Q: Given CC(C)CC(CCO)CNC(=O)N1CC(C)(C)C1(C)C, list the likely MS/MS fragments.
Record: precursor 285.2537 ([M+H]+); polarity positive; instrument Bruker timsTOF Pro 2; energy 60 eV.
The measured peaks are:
dominant (30-100%): [83.0504 [C5H7O+],84.0455 [C4H6NO+]]
intermediate (5-30%): [83.0863 [C6H11+],95.0865 [C7H11+],98.0606 [C5H8NO+],112.1122 [C7H14N+]]
minor (0-5%): [68.0515 [C4H6N+],69.0713 [C5H9+],77.0392 [C6H5+],81.0716 [C6H9+],84.0816 [C5H10N+],93.0712 [C7H9+],98.0974 [C6H12N+],111.0815 [C7H11O+],112.0758 [C6H10NO+],124.0784,128.1439 [C8H18N+]]
